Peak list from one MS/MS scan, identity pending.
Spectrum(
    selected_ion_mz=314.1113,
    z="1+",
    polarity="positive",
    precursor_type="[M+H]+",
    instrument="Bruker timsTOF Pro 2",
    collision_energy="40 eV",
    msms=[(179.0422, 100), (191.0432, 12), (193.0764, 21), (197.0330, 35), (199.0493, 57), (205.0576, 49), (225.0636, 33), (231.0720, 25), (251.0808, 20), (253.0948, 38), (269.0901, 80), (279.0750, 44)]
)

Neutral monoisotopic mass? 313.1038. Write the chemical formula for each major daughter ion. 279.0750 C14H10F3N2O+, 269.0901 C13H12F3N2O+, 253.0948 C13H12F3N2+, 205.0576 C11H7F2N2+, 199.0493 C11H7N2O2+. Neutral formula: C14H14F3N3O2. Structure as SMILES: C(F)(F)(F)c1ccc(N2CCCC(O)(C(N)=O)C2)cc1C#N.
